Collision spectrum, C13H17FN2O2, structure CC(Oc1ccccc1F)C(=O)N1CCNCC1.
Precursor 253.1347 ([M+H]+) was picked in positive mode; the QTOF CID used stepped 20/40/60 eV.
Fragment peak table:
68.0499 / 0.13
69.0577 / 0.09
74.0156 / 0.09
75.0231 / 0.15
84.0812 / 0.11
85.0764 / 0.75
86.0838 / 0.26
87.0920 / 0.32
91.0551 / 0.37
95.0299 / 0.40
98.0612 / 0.07
109.0454 / 0.38
111.0612 / 0.19
113.0717 / 0.07
113.1082 / 0.75
139.0565 / 0.95
141.1027 / 0.09
142.1109 / 0.37
210.0932 / 0.12
253.1352 / 1.00
